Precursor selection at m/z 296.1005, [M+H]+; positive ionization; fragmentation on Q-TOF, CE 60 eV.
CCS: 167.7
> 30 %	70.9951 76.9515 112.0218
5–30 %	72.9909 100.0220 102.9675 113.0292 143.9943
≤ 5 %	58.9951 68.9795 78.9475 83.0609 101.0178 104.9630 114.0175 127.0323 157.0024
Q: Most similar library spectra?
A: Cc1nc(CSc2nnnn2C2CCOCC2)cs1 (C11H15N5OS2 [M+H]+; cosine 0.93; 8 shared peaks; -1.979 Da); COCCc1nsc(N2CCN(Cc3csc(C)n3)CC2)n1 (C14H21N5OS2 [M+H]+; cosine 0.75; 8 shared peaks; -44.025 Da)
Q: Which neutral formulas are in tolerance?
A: C14H12F3N3O (-0.1 ppm), C12H17N5S2 (+2.3 ppm), C10H14N7O2P (-4.9 ppm), C14H15F2N3S (-7.6 ppm), C6H13F4N5O4 (+9.7 ppm); 38 CHNOPSFCl formulas within 10 ppm
Q: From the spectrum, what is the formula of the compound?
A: C12H17N5S2
Q: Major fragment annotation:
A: 143.9943 C5H6NS2+, 113.0292 C5H7NS+, 112.0218 C5H6NS+, 100.0220 C4H6NS+
Q: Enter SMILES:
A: C1CCC(n2nnnc2SCc2csc(C)n2)CC1
